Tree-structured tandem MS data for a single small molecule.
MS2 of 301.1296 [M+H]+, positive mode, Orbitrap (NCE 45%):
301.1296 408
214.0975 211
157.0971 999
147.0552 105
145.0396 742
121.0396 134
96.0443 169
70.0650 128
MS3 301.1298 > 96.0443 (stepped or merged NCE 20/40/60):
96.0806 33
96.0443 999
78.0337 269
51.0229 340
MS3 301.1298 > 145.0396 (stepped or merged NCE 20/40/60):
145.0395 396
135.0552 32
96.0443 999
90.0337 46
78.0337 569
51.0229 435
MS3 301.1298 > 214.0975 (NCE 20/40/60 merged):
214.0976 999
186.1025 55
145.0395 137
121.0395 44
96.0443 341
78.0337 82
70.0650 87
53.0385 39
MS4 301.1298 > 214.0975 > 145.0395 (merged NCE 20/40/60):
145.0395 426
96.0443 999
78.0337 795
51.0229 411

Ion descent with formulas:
C15H17N4O3+ -(C10H11N3O2)-> C5H6NO+
C15H17N4O3+ -(C7H12N2O2)-> C8H5N2O+
C15H17N4O3+ -(C3H5NO2)-> C12H12N3O+ -(C4H7N)-> C8H5N2O+
Q: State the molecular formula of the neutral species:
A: C15H16N4O3
Q: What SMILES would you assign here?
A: O=C1OCCN1C1CCN(c2cc(=O)n3ccccc3n2)C1
